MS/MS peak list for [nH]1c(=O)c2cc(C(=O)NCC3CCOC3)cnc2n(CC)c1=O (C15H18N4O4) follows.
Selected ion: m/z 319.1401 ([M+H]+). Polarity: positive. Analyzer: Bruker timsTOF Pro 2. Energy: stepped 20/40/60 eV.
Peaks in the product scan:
79.029: 0.062; 119.025: 0.056; 147.020: 0.485 = C7H3N2O2+; 162.030: 0.033 = C7H4N3O2+; 175.050: 0.043 = C9H7N2O2+; 190.025: 0.464 = C8H4N3O3+; 218.057: 1.000 = C10H8N3O3+; 319.141: 0.295 = C15H19N4O4+
